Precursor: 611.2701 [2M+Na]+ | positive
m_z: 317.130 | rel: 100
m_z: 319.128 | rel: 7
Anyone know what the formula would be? C15H22N2O2S
Count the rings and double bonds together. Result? 6
Instrument: Bruker timsTOF Pro 2
Which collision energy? 40 eV
CCS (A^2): 254.8
